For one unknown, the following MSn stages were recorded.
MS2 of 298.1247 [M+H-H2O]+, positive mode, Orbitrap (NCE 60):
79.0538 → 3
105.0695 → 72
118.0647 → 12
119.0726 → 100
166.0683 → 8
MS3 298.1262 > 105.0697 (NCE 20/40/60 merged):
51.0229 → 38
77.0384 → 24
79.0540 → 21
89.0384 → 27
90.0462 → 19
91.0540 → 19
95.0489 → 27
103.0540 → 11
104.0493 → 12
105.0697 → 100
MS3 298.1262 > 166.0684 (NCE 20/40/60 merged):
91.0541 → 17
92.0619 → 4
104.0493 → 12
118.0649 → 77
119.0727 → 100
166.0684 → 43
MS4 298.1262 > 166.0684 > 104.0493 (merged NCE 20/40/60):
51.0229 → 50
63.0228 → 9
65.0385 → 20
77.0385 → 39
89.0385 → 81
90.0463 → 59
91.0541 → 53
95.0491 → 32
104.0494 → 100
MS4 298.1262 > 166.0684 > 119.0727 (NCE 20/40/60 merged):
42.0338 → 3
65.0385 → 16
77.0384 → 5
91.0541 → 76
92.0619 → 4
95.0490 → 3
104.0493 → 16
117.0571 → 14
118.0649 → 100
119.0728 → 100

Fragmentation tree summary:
C18H20NOS+ -(C10H11NOS)-> C8H9+
C18H20NOS+ -(C9H8O)-> C9H12NS+ -(C2H6S)-> C7H6N+
C18H20NOS+ -(C9H8O)-> C9H12NS+ -(CH3S)-> C8H9N+
Question: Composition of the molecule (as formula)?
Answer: C18H21NO2S
Question: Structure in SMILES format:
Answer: CSc1ccc(C(O)CNC(=O)Cc2cccc(C)c2)cc1
